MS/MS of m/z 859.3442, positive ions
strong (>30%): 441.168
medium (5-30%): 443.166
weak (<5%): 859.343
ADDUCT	[2M+Na]+
NEUTRAL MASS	418.1772
FORMULA	C21H27ClN4O3
INSTRUMENT	Bruker timsTOF Pro 2
COLLISION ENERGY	stepped 20/40/60 eV
CCS	285.1
